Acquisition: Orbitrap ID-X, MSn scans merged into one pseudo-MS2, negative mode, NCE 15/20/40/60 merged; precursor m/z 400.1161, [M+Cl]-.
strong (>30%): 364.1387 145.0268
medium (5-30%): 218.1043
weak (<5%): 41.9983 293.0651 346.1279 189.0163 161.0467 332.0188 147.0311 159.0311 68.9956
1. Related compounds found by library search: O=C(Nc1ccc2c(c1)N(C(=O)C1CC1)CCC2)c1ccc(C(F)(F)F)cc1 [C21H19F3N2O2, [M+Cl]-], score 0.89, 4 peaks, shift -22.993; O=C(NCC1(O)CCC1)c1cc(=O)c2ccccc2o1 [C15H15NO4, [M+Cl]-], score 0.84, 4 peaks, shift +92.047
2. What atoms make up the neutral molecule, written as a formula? C17H18F3N5O
3. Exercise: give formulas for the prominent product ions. 364.1387 C17H17F3N5O-, 218.1043 C10H12N5O-, 145.0268 C7H4F3-, 41.9983 CNO-
4. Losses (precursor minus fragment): ClH (hydrogen chloride) to 364.1387
5. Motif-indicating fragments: 41.9983 = cyanate
6. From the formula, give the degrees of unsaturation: 10
7. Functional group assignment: amide, tertiary amine, benzene ring, piperazine, pyrimidine, trifluoromethyl
8. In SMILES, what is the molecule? N(C(=O)c1ccc(C(F)(F)F)cc1)c1cnc(N2CCN(C)CC2)nc1
